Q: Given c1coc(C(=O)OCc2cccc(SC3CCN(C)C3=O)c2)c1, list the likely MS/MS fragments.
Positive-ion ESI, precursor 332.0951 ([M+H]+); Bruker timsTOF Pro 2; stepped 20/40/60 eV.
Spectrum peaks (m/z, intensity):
- major: 135.027 [C8H7S+] 168.094 173.061 [C11H9O2+] 203.095
Ion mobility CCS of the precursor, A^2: 186.6
